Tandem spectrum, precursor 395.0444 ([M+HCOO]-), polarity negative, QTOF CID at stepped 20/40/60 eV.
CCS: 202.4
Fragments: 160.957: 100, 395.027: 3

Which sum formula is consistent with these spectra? C14H12Cl2N6O
Which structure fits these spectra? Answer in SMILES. c12ccc(N3CCC(Oc4ccc(Cl)c(Cl)c4)C3)nn1nnn2
Proposed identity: 3-(3,4-dichlorophenoxy)-1-{[1,2,3,4]tetrazolo[1,5-b]pyridazin-6-yl}pyrrolidine
